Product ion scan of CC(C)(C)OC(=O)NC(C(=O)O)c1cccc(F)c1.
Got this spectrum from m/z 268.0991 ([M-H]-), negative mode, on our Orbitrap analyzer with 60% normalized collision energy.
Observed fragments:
large [30-100%]: 57.034 [C3H5O-], 73.065 [C4H9O-], 95.030 [C6H4F-], 120.025 [C7H3FN-], 122.041 [C7H5FN-] | medium [5-30%]: 75.023 [C6H3-]
